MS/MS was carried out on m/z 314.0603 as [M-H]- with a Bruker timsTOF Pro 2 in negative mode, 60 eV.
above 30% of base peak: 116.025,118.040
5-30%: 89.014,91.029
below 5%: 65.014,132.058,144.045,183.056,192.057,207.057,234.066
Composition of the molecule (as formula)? C15H13N3O3S. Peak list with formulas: 118.040 C6H4N3-, 116.025 C6H2N3-, 91.029 C5H3N2-. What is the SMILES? CC1Cc2cc(S(=O)(=O)Nc3ccc(C#N)cn3)ccc2O1.
